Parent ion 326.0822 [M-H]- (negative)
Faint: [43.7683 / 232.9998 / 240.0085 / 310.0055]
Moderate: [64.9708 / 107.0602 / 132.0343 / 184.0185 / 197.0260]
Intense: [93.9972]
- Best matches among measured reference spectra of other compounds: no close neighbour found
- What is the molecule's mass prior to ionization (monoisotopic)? 327.0889
- Which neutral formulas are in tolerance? C13H17N3O5S (+1.8 ppm), C11H22NO6PS (-3.3 ppm), C10H16ClF2N5O3 (-4.6 ppm), C9H10F5N7O (+8.5 ppm), C16H19F2NS2 (-9.8 ppm); 68 CHNOPSFCl formulas within 10 ppm
- Formula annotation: C13H17N3O5S
- rdbe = 7
- Inferred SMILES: CNS(=O)(=O)c1ccc(C(=O)NC2C(=O)OCC2(C)C)cn1
- Instrument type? Bruker timsTOF Pro 2
- Collision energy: 60 eV
- CCS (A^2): 184.2
